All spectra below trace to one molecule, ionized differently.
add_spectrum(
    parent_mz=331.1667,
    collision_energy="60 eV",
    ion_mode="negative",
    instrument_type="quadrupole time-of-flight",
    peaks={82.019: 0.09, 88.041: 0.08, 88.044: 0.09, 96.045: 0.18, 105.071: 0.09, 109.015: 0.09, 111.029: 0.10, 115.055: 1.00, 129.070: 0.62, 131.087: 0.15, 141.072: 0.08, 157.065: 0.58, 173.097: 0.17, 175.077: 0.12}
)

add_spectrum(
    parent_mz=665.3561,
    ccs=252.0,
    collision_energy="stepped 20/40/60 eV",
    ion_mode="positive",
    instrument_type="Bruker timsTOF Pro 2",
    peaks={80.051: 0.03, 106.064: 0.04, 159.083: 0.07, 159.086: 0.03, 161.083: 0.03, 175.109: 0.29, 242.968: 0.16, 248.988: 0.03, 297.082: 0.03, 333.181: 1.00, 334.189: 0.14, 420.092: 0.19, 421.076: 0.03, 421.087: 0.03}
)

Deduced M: 332.1740 from 331.1667 as [M-H]-, 332.1744 from 665.3561 as [2M+H]+.
1. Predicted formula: C18H24N2O4
2. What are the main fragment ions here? from the [2M+H]+ precursor, 333.181 C18H25N2O4+, 175.109 C7H15N2O3+, 106.064 C7H8N+
3. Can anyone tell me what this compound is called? 2-{[(4R)-4-hydroxy-1-[2-(2-methylphenyl)cyclopropanecarbonyl]pyrrolidin-3-yl](methyl)amino}acetic acid
4. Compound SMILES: C(=O)(C1CC1c1ccccc1C)N1CC(O)C(N(C)CC(=O)O)C1
